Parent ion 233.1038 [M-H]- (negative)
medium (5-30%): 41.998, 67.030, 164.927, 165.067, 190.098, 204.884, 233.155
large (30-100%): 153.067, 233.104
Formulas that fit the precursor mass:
C11H22OS2 (-0.6 ppm), C6H15ClN8 (+1.1 ppm), C11H14N4O2 (-2.6 ppm), C6H14F4N4O (+3.0 ppm), C10H18O6 (+3.2 ppm)
What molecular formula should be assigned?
C11H14N4O2
Product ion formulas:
165.067 C8H9N2O2-, 153.067 C7H9N2O2-, 67.030 C3H3N2-
What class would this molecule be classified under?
Carboxylic acids and derivatives / Amino acids, peptides, and analogues
Identified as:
Cyclo(his-pro)
Enter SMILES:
O=C1NC(Cc2cnc[nH]2)C(=O)N2CCCC12
MS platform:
Orbitrap ID-X
Which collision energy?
NCE 20
